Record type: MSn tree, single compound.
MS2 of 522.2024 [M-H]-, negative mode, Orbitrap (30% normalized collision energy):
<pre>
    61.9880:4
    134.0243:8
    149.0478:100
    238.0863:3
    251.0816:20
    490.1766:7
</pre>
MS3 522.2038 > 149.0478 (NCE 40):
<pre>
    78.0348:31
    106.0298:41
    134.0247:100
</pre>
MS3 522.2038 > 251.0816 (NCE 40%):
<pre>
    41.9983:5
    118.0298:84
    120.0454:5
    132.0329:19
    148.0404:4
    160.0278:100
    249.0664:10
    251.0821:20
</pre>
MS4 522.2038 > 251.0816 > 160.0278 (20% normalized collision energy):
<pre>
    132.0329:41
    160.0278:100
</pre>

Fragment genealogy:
C31H28N3O5- -(C23H21N2O3)-> C8H7NO2-
C31H28N3O5- -(C16H17NO3)-> C15H11N2O2- -(C7H7)-> C8H4N2O2-
Proposed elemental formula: C31H29N3O5. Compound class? Organoheterocyclic compounds > Diazanaphthalenes > Benzodiazines. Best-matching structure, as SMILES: COc1ccc(C2Nc3cccc(O)c3C(=O)N2Cc2ccccc2)cc1COc1ccc(NC(C)=O)cc1.
